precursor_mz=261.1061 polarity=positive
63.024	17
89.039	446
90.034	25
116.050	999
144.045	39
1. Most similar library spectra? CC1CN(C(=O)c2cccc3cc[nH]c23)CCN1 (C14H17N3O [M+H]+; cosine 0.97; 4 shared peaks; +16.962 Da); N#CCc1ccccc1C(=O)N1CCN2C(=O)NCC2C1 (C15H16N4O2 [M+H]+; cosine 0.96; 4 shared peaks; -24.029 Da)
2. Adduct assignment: [M+H-H2O]+
3. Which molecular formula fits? C14H18N2O2S
4. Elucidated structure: C(O)C(SC)C(C)NC(=O)c1cccc2cc[nH]c12
5. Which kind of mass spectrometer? Bruker timsTOF Pro 2
6. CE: 60 eV
7. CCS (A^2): 157.5
